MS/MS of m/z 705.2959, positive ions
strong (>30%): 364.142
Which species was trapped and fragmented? [2M+Na]+. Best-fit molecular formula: C22H19N3O. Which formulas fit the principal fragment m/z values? 364.142 C22H19N3NaO+. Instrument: Bruker timsTOF Pro 2. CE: 40 eV. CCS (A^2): 255.7.
